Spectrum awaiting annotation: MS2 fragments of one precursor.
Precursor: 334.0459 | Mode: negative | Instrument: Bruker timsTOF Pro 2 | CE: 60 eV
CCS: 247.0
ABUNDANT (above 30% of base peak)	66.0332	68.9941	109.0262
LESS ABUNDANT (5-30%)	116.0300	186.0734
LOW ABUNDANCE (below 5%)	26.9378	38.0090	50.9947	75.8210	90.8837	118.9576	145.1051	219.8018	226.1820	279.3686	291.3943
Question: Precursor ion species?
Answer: [M-H]-
Question: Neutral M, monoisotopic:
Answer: 335.0536
Question: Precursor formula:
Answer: C14H12ClF3NO3-
Question: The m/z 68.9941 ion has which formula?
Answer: CF3-
Question: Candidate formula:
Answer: C14H13ClF3NO3
Question: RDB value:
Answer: 7
Question: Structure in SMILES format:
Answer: C1CC(C(=O)O)(C(F)(F)F)CN1C(=O)c1ccc(C)cc1Cl
